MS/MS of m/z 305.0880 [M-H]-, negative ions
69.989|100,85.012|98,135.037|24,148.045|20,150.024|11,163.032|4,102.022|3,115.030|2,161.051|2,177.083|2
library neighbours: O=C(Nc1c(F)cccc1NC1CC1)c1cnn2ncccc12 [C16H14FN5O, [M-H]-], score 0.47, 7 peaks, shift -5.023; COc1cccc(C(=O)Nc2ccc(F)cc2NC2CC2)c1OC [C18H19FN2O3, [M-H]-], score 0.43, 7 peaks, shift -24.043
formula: C14H15FN4OS
fragments: 163.032 C8H4FN2O-; 150.024 C7H3FN2O-; 148.045 C8H5FN2-; 135.037 C7H4FN2-
rdbe: 9
groups: amide; aniline nitrogen; benzene ring; aryl fluoride
smiles: CCc1nnsc1C(=O)Nc1ccc(F)cc1NC1CC1
instrument: Bruker timsTOF Pro 2
collision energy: 60 eV
ccs: 170.2
